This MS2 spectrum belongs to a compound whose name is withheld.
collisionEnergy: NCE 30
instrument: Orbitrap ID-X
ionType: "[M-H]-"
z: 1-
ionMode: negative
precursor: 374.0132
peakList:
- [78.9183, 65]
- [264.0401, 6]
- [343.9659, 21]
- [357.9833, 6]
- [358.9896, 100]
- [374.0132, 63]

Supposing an [M-H]- ion, M works out to 374.0132 + 1.0073 = 375.0205 Da.
The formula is C16H14BrN3O3 (-3.7 ppm, RDBE 11).
Interpreting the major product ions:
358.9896 C15H10BrN3O3-, loss of a methyl radical (CH3)
357.9833 C15H9BrN3O3-, loss of CH4
343.9659 C14H7BrN3O3-, loss of C2H6
78.9183 Br-, loss of C16H13N3O3; bromide
Fragment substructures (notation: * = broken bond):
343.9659 *Oc1cc2ncnc(Nc3ccc(O)c(Br)c3)c2cc1O*
These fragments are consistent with WHI-P154, C16H14BrN3O3 (COc1cc2ncnc(Nc3ccc(O)c(Br)c3)c2cc1OC).
Class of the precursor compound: Benzodiazines
